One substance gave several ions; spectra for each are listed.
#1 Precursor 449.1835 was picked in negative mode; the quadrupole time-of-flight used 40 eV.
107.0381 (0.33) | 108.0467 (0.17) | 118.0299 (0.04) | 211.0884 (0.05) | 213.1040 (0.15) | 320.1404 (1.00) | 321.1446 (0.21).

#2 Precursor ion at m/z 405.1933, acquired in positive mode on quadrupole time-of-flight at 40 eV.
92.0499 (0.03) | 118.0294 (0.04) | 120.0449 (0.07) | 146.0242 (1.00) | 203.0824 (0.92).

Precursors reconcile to 404.1853 from 449.1835 as [M+HCOO]-; 404.1860 from 405.1933 as [M+H]+.
formula	C23H24N4O3
fragments	from the [M+H]+ precursor, 203.0824 C11H11N2O2+; 146.0242 C8H4NO2+; 120.0449 C7H6NO+; 118.0294 C7H4NO+
name	1-{3-[2-(1,3-benzoxazol-2-yl)piperidine-1-carbonyl]phenyl}-3-cyclopropylurea
smiles	N1(C(=O)c2cccc(NC(=O)NC3CC3)c2)CCCCC1c1nc2ccccc2o1
